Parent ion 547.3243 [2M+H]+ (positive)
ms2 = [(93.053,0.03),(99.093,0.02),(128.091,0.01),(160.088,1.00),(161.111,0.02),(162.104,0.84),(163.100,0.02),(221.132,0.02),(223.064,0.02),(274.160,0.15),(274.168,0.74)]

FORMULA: C14H19N5O
NAME: 4-({1,3-dimethyl-1H-pyrazolo[3,4-b]pyridin-5-yl}methyl)-6-methylpiperazin-2-one
SMILES: Cc1nn(C)c2ncc(CN3CC(=O)NC(C)C3)cc12
INSTRUMENT: Bruker timsTOF Pro 2
COLLISION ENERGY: stepped 20/40/60 eV
CCS: 223.3
